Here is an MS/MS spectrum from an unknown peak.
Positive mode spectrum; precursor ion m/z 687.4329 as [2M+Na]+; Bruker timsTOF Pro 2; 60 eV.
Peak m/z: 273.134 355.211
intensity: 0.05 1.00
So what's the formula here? C18H28N4O2. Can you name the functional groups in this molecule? amide; lactam; pyrazole. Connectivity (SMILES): CCC1(CC)CNC(=O)C1NC(=O)c1ccn(C2CCCCC2)n1.
